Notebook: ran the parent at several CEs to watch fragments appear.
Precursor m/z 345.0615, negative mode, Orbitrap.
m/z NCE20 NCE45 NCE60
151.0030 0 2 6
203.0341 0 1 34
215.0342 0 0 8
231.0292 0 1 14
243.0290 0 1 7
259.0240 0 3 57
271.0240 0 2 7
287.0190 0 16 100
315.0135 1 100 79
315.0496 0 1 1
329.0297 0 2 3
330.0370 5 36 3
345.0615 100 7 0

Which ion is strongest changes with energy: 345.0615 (C17H13O8-) at the low end, 287.0190 (C14H7O7-) at the high end.
1. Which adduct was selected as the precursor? [M-H]-
2. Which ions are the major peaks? 330.0370 C16H10O8-, 315.0135 C15H7O8-, 287.0190 C14H7O7-
3. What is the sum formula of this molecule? C17H14O8
4. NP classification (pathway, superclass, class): Shikimates and Phenylpropanoids / Flavonoids / Flavonols
5. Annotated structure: c1c(O)cc(O)c2c(=O)c(O)c(-c3cc(OC)c(O)c(OC)c3)oc12
6. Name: Syringetin
